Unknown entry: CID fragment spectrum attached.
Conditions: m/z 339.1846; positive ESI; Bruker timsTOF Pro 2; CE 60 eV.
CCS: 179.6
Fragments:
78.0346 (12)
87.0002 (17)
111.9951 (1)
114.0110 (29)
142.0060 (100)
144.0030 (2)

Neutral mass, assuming [M+H]+: 339.1846 - 1.0073 = 338.1773 Da.
How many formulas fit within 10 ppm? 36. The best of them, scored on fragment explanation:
C16H26N4O2S -1.0 ppm, 100%
C18H27ClN2O2 +3.6 ppm, 99%
C14H25F3N4S +6.3 ppm, 100%
C12H22N10S +7.0 ppm, 100%
Both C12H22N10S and C18H27ClN2O2 rationalize the MS/MS pattern to the same extent, and the correct formula is C18H27ClN2O2 (+3.6 ppm, RDBE 6).
Interpreting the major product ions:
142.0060 C6H5ClNO+, loss of C12H23NO
114.0110 C5H5ClN+, loss of C13H23NO2
78.0346 C5H4N+, loss of C13H24ClNO2
Structural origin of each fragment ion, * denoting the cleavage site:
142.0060 *C(=O)c1cc(Cl)cn1C
114.0110 *c1cc(Cl)cn1C
78.0346 *c1cc(*)n(C)c1
Confirmed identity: 2-[1-(4-chloro-1-methyl-1H-pyrrole-2-carbonyl)piperidin-2-yl]-4-methylcyclohexan-1-ol, C18H27ClN2O2, CC1CCC(O)C(C2CCCCN2C(=O)c2cc(Cl)cn2C)C1
